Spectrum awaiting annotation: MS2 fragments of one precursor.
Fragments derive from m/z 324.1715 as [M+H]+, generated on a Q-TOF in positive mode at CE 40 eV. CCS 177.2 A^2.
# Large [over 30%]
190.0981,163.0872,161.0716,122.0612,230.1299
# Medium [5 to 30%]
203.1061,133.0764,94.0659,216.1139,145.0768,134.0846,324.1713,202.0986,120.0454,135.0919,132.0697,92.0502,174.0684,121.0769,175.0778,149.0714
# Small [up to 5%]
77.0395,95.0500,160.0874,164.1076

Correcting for [M+H]+, the parent compound comes out at 324.1715 - 1.0073 = 323.1642 Da.
29 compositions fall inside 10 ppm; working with C19H21N3O2 (+2.6 ppm; RDBE 11).
Diagnostic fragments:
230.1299 C13H16N3O+, loss of C6H6O
190.0981 C10H12N3O+, loss of C9H10O
163.0872 C9H11N2O+, loss of C10H11NO
161.0716 C9H9N2O+, loss of C10H13NO
133.0764 C8H9N2+, loss of C11H13NO2
Substructure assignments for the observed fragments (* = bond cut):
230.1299 *C1CCN(C(=O)c2cnc(C)nc2C2CC2)C1
163.0872 *C(=O)c1cnc(C)nc1C1CC1
161.0716 *C(=O)c1cnc(C)nc1C1CC1
133.0764 *c1cnc(C)nc1C1CC1
It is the C19H21N3O2 compound drawn as Cc1ncc(C(=O)N2CCC(Oc3ccccc3)C2)c(C2CC2)n1.
